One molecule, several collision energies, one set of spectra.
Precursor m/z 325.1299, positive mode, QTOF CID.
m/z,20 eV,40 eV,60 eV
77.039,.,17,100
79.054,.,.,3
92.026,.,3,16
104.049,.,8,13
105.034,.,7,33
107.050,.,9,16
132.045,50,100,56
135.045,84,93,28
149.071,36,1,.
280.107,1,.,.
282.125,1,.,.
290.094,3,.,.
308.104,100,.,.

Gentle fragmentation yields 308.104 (C17H14N3O3+) as the main ion, while stronger fragmentation makes 77.039 (C6H5+) the main ion.
- Adduct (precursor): [M+H]+
- What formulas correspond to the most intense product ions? 308.104 C17H14N3O3+; 149.071 C8H9N2O+; 132.045 C8H6NO+; 107.050 C7H7O+; 105.034 C7H5O+; 104.049 C7H6N+; 77.039 C6H5+
- What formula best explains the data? C17H16N4O3
- Predicted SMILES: O=C(N)c1ccccc1NCc1noc(-c2ccc(OC)cc2)n1
